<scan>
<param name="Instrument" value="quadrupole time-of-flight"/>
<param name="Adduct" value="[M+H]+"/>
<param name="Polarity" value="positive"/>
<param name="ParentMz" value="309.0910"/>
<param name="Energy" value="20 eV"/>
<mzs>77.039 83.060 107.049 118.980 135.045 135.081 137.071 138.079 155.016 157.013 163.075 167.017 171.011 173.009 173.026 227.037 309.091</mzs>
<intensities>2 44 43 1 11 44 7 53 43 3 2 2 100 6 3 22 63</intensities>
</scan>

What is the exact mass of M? 308.0831. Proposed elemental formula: C14H16N2O4S. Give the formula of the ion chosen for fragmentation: C14H17N2O4S+. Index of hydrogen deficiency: 8. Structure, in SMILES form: COc1cccc(S(=O)(=O)C(C)c2nc(C3CC3)no2)c1.
